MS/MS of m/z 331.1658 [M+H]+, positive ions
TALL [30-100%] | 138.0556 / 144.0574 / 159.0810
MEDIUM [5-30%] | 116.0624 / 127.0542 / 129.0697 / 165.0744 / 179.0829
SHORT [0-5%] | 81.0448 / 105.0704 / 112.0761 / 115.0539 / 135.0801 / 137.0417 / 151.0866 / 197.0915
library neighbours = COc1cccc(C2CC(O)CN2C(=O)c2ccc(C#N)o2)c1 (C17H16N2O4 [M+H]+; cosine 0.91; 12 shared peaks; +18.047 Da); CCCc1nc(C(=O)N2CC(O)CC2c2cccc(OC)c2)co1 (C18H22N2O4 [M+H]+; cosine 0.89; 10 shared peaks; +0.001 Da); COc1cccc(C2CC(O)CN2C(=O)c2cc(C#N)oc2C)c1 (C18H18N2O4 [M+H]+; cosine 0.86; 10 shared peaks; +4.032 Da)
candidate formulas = C18H22N2O4 (+1.7 ppm), C13H22F4N2O3 (+5.7 ppm), C14H28ClFO5 (-7.3 ppm); 48 CHNOPSFCl formulas within 10 ppm
formula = C18H22N2O4
smiles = COc1cccc(C2CC(O)CN2C(=O)c2cc(C(C)C)on2)c1
instrument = Bruker timsTOF Pro 2
collision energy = 40 eV
ccs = 181.6
